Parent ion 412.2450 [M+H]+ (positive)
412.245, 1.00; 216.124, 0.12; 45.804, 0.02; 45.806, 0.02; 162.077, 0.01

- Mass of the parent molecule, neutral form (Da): 411.2383
- Molecular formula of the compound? C21H29N7O2
- Structural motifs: amide; tertiary amine; piperidine; piperazine; imidazole; pyrimidine; alkyne
- Structure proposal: CC(=O)N1CCN(CC#CCOC2CCN(c3ncnc4c3ncn4C)CC2)CC1
- MS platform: Orbitrap ID-X
- Energy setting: NCE 20
